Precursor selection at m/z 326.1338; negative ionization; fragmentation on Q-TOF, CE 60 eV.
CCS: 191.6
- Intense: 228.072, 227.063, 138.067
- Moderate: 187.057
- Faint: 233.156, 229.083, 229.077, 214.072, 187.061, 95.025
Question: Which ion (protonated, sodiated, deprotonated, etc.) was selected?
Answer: [M-H]-
Question: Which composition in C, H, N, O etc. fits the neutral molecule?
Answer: C18H21N3OS
Question: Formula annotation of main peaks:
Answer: 229.083 C13H13N2S-, 214.072 C13H12NS-
Question: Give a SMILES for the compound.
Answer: O=C(Nc1nc(-c2ccc3c(c2)CCCC3)cs1)C1CCNC1
